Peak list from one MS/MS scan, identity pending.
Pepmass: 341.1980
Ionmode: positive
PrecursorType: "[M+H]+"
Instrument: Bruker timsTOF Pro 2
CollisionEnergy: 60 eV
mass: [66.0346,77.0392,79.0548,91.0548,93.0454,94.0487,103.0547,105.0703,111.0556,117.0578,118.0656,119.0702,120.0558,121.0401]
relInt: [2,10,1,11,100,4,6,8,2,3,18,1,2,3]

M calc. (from [M+H]+): 341.1980 - 1.0073 = 340.1907 Da
With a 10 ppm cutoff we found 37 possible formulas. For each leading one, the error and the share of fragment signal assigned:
C16H25FN4O3 -1.0 ppm, 98%
C19H24N4O2 +2.3 ppm, 98%
C17H29N2O3P -2.5 ppm, 96%
C12H21FN10O +6.9 ppm, 96%
C16H28N4O2S -7.6 ppm, 98%
Equal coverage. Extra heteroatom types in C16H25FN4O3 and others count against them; C19H24N4O2 stands (+2.3 ppm, RDBE 10).
Product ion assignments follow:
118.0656 C8H8N+, loss of C11H17N3O2
117.0578 C8H7N+, loss of C11H18N3O2
105.0703 C8H9+, loss of C11H16N4O2
103.0547 C8H7+, loss of C11H18N4O2
93.0454 C5H5N2+, loss of C14H20N2O2
91.0548 C7H7+, loss of C12H18N4O2; benzyl/tropylium
77.0392 C6H5+, loss of C13H20N4O2; phenyl
Fragment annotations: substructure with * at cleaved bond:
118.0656 *Cc1ccccc1CN*
117.0578 *Cc1ccccc1CN*
105.0703 *Cc1ccccc1C*
103.0547 *Cc1ccccc1C*
Result: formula C19H24N4O2, SMILES Cc1cnc(C(=O)NCc2ccccc2CN2CCCC2CO)cn1
Why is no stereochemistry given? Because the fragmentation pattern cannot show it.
